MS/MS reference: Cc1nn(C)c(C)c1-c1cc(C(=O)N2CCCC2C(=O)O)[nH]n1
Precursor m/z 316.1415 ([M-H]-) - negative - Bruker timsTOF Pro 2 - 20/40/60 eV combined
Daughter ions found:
# dominant [over 30%]
272.1524 [C14H18N5O-]	316.1420 [C15H18N5O3-]
# intermediate [5 to 30%]
120.0569 [C6H6N3-]	175.0991 [C9H11N4-]	257.1286
# minor [up to 5%]
160.0757	202.0864
Collision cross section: 183.6
